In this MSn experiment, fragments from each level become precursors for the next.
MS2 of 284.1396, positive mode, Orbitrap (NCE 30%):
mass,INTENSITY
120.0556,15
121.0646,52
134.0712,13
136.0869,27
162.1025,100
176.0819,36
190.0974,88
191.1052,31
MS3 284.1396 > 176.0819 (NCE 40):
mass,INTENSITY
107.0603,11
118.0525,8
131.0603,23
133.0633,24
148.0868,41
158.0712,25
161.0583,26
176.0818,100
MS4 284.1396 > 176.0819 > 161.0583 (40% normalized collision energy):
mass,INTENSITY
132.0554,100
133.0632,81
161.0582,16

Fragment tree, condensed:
C16H18N3O2+ -(C7H8O)-> C9H10N3O+ -(CH3)-> C8H7N3O+
adduct: [M+H]+
formula: C16H17N3O2
smiles: CC(Oc1ccccc1)C(=O)Nc1nccnc1C1CC1
